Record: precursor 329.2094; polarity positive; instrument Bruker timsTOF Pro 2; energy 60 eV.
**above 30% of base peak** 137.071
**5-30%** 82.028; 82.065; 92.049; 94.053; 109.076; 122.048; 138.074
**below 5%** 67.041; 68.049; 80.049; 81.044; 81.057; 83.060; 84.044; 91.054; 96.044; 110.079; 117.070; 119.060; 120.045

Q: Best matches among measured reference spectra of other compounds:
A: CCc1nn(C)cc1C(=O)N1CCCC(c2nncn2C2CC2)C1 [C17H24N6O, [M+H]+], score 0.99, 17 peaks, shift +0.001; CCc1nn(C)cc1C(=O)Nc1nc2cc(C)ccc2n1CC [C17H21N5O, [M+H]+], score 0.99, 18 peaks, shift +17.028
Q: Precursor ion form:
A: [M+H]+
Q: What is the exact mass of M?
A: 328.2012
Q: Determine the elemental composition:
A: C17H24N6O
Q: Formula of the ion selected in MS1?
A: C17H25N6O+
Q: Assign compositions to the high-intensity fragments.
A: 137.071 C7H9N2O+; 109.076 C6H9N2+; 94.053 C5H6N2+; 92.049 C6H6N+; 83.060 C4H7N2+; 82.065 C5H8N+; 82.028 C4H4NO+; 68.049 C4H6N+
Q: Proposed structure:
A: CCc1nn(C)cc1C(=O)N1CCCC(c2n[nH]c(C3CC3)n2)C1
